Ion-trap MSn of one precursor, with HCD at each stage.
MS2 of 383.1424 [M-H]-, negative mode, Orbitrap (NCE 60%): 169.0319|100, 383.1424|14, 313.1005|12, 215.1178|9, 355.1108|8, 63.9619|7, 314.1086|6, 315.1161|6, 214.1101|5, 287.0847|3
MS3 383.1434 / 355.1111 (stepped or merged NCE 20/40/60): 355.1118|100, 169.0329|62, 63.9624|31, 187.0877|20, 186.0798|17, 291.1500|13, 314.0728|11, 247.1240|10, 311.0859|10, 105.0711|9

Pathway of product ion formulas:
C21H23N2O3S-, minus C2H4 gives C19H19N2O3S-
{"formula": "C21H24N2O3S", "smiles": "Cc1ccc(S(=O)(=O)Nc2ccc3c(c2)CCCN3C(=O)C2CC2)cc1C"}
